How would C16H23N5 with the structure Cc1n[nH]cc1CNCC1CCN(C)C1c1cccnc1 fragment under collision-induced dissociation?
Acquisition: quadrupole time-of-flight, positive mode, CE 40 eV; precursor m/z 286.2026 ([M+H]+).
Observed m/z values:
68.047 (5) / 80.051 (5) / 84.080 (28) / 94.065 (3) / 95.060 (100) / 106.065 (3) / 117.069 (5) / 120.081 (37) / 122.071 (5) / 130.066 (6) / 132.079 (11) / 134.097 (3) / 161.110 (4) / 162.112 (3) / 163.120 (10) / 192.148 (7)
CCS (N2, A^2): 166.2
